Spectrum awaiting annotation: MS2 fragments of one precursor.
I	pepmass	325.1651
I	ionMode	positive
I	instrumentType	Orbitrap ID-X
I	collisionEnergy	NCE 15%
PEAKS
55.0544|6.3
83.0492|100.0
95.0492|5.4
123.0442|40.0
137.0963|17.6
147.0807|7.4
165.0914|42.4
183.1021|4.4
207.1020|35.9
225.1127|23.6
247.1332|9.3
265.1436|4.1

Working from [M+H]+: M = 325.1651 - 1.0073 = 324.1578 Da.
The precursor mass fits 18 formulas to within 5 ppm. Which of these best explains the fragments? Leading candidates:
C17H24O6 +1.7 ppm, 100%
C18H20N4O2 -2.5 ppm, 74%
C9H22FN8O2P -2.8 ppm, 74%
m/z 207.1020: C12H15O3+ (C17H24O6); unassigned (C18H20N4O2).
Preferred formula C17H24O6 -- +1.7 ppm, RDBE 6, strongest fragment support.
Main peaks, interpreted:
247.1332 C15H19O3+, loss of C2H6O3
225.1127 C12H17O4+, loss of C5H8O2
207.1020 C12H15O3+, loss of C5H10O3
165.0914 C10H13O2+, loss of C7H12O4
147.0807 C10H11O+, loss of C7H14O5
137.0963 C9H13O+, loss of C8H12O5
123.0442 C7H7O2+, loss of C10H18O4
83.0492 C5H7O+, loss of C12H18O5
55.0544 C4H7+, loss of C13H18O6
Fragment-to-structure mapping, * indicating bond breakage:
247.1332 *CC1=CC(OC(=O)C(C)=CC)C(C(C)C)C(*)C1=O
225.1127 *C1C=C(CO)C(=O)C(OC(C)=O)C1C(C)C
207.1020 *CC1=CC(*)C(C(C)C)C(OC(C)=O)C1=O
165.0914 *C1C=C(CO)C(=O)C(*)C1C(C)C
NP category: Terpenoids > Sesquiterpenoids
Compound: CC=C(C)C(=O)OC1C=C(CO)C(=O)C(OC(C)=O)C1C(C)C; Formula: C17H24O6
Isomers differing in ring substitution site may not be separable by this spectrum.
